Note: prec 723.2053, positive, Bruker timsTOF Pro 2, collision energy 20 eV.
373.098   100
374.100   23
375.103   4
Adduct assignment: [2M+Na]+
Elemental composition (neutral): C17H16F2N2O4
What's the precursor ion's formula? C34H32F4N4NaO8+
